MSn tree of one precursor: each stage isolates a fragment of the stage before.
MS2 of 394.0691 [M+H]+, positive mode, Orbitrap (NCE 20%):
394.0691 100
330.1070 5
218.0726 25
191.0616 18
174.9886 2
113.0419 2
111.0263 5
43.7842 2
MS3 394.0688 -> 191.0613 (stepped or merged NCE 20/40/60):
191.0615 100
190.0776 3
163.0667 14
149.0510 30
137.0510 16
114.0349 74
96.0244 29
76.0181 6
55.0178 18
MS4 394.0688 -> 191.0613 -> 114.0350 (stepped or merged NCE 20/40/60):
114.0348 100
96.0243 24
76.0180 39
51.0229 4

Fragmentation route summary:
C17H17FN3O3S2+ -(C7H9NO2S2)-> C10H8FN2O+
Formula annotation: C17H16FN3O3S2
Best-matching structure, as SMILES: c1cc2nc3c(c(=O)n2cc1F)CN(S(=O)(=O)c1ccc(CC)s1)CC3
